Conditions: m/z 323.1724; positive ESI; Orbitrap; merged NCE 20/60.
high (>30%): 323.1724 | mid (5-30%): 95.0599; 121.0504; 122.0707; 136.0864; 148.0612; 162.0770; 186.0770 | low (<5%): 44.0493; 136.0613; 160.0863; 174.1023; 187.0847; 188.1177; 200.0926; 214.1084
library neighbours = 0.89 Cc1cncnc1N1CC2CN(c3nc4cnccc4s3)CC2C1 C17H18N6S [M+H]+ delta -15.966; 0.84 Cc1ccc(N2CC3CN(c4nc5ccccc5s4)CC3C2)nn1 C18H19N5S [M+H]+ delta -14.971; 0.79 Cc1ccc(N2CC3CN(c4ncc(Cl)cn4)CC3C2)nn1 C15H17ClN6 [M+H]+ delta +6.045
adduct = [M+H]+
candidate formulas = C16H18N8 (-1.0 ppm), C15H28ClFN2S (+1.7 ppm), C18H21F3N2 (-1.7 ppm), C14H27ClN2O4 (-2.5 ppm), C13H19FN8O (-4.5 ppm); 12 CHNOPSFCl formulas within 5 ppm
formula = C16H18N8
fragments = 186.0770 C9H8N5+; 162.0770 C7H8N5+; 148.0612 C6H6N5+; 122.0707 C6H8N3+; 95.0599 C5H7N2+
rdbe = 12
smiles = Cc1cc(N2CC3CN(c4ncnc5nc[nH]c45)CC3C2)ncn1
